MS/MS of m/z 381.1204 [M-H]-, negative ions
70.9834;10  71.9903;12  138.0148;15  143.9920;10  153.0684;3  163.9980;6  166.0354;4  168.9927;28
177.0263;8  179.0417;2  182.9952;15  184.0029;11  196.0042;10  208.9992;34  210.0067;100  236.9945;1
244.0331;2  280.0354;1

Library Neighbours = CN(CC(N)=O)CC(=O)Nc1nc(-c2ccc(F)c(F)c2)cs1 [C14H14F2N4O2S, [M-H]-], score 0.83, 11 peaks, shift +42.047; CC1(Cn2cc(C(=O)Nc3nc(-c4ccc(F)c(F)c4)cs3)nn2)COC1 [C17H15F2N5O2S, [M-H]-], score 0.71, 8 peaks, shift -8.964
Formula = C17H20F2N4O2S
Name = 2-[({[4-(3,4-difluorophenyl)-1,3-thiazol-2-yl]carbamoyl}methyl)(methyl)amino]-N-(propan-2-yl)acetamide
Smiles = CC(C)NC(=O)CN(C)CC(=O)Nc1nc(-c2ccc(F)c(F)c2)cs1
Instrument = Bruker timsTOF Pro 2
Collision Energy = 60 eV
Ccs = 187.7
